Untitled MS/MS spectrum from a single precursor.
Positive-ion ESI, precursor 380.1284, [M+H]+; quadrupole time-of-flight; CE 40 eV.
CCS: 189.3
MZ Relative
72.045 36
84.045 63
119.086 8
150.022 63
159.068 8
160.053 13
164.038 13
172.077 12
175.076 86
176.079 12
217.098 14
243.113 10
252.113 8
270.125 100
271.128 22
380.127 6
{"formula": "C17H21N3O5S", "smiles": "COc1ccc(C)cc1C=Cc1nnc(C2CN(S(C)(=O)=O)CCO2)o1"}
